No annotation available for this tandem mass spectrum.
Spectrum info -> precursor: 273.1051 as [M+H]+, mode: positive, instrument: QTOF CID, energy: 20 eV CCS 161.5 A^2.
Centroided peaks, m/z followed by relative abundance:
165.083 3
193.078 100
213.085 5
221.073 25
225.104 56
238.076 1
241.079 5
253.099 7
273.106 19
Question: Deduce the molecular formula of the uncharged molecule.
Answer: C12H14F2N2O3
Question: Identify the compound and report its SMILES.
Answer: COC(=O)Nc1ccc(NC(=O)C(C)(C)F)cc1F
Question: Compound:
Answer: methyl N-[2-fluoro-4-(2-fluoro-2-methylpropanamido)phenyl]carbamate
